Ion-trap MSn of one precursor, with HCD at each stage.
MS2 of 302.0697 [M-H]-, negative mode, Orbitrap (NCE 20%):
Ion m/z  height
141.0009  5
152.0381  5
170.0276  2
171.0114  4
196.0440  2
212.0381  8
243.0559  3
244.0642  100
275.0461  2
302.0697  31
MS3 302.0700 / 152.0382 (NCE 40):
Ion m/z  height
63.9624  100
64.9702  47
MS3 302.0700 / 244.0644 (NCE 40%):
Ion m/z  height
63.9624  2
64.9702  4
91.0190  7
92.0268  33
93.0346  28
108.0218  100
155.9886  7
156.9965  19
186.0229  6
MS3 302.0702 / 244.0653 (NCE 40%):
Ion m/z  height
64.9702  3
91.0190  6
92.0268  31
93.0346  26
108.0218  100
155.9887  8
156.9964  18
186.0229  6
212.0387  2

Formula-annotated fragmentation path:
C12H16NO6S-, minus C8H6O3 gives C4H10NO3S-
C12H16NO6S-, minus C2H2O2 gives C10H14NO4S-
C12H16NO6S-, minus C2H2O2 gives C10H14NO4S-
formula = C12H17NO6S
smiles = COCCN(C)S(=O)(=O)c1ccc(C(=O)O)cc1OC
